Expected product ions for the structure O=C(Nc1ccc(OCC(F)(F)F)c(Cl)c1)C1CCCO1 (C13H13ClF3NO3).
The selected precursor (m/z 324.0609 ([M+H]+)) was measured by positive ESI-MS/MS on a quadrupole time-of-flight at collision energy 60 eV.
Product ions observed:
s (above 30% of base peak)	71.0494, 142.0060
m (5-30%)	80.0138, 83.0107, 106.0293, 108.0440, 114.9942, 116.9907, 224.0088
w (below 5%)	125.9852, 144.9837, 144.9861, 145.0500
Ion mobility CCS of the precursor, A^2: 171.8
